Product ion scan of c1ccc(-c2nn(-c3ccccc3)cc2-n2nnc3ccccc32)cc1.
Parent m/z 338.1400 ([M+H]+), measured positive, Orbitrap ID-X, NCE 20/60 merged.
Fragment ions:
338.1397	999	C21H16N5+
180.0807	224
95.0486	81
204.0810	73	C15H10N+
206.0841	65
219.0921	54	C15H11N2+
193.0887	50
218.0843	45	C15H10N2+
105.0443	38
77.0381	31	C6H5+
308.1195	29
190.0652	29
165.0698	26
205.0763	26
